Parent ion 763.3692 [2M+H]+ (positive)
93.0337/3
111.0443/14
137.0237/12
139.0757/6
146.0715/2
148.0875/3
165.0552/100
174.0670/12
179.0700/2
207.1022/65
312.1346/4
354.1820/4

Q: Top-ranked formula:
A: C20H23N5O3
Q: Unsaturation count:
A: 12
Q: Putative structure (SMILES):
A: CCCOc1ccc(C(=O)Nc2cc(-n3cnnn3)ccc2C)cc1OCC
Q: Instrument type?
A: Bruker timsTOF Pro 2
Q: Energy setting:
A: 60 eV
Q: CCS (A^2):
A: 286.0
